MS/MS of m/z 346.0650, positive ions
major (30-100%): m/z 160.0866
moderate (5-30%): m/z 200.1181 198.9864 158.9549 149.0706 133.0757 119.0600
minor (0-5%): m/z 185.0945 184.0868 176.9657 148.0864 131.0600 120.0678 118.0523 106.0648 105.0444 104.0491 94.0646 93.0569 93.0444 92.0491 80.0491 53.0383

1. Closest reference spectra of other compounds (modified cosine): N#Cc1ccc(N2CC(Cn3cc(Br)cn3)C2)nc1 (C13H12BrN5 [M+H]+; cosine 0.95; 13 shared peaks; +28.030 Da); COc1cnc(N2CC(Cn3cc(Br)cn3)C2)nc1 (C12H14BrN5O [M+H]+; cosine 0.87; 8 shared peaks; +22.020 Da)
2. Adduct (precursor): [M+H]+
3. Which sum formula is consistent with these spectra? C15H16BrN5
4. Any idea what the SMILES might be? C1C(Cn2cc(Br)cn2)CN1c1nc(C)cc(C)c1C#N
5. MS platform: Orbitrap ID-X
6. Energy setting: 60% (normalized)
